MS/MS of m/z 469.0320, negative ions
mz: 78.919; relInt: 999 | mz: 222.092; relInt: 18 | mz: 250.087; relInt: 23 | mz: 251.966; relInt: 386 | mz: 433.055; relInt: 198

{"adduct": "[M+Cl]-", "formula": "C23H19BrN2O2", "precursor_ion": "C23H19BrClN2O2-", "rdbe": "15", "smiles": "O=C(Nc1ccccc1Br)C1CC(=O)N(c2ccc3c4c(cccc24)CC3)C1", "instrument": "Orbitrap ID-X, MSn scans merged into one pseudo-MS2", "collision_energy": "merged NCE 15/20/40/60"}
